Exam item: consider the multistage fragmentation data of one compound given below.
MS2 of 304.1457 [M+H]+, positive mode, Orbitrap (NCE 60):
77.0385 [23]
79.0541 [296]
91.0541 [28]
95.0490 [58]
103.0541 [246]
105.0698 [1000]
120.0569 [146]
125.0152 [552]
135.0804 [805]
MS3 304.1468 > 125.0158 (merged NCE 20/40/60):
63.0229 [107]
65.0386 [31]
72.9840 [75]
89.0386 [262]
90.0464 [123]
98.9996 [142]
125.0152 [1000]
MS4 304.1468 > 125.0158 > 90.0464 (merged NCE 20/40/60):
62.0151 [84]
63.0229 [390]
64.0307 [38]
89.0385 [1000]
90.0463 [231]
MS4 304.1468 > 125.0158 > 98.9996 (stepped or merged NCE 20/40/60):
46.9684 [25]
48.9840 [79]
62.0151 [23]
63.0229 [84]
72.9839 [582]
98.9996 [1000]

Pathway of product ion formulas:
C18H23ClNO+ -(C11H17NO)-> C7H6Cl+ -(Cl)-> C7H6+
C18H23ClNO+ -(C11H17NO)-> C7H6Cl+ -(C2H2)-> C5H4Cl+
Empirical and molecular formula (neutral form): C18H22ClNO. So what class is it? Phenylpropylamines. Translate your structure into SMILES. COc1cccc(C(C)NCCCc2ccccc2Cl)c1. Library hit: Tecalcet.
